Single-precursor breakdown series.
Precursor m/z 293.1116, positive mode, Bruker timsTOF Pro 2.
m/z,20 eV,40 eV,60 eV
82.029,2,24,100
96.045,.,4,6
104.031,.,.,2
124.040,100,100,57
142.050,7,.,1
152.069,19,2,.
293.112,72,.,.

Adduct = [M+H]+
Fragments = 152.069 C6H9F3N+
Formula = C12H15F3N2O3
Smiles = C1N(C(=O)c2nc(C)oc2C)CCCC1(O)C(F)(F)F
Name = 1-(2,5-dimethyl-1,3-oxazole-4-carbonyl)-3-(trifluoromethyl)piperidin-3-ol
